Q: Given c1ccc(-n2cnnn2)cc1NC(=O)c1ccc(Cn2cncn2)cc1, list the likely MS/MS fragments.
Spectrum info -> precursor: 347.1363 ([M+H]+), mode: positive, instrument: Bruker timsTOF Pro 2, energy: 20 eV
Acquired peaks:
INTENSE, >30% at m/z 250.098.
MODERATE, 5-30% at m/z 222.103 301.121 347.137 186.067 118.042 207.092 248.083 319.131.
FAINT, <5% at m/z 223.099 221.072 232.088.
Ion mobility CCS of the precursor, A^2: 175.8
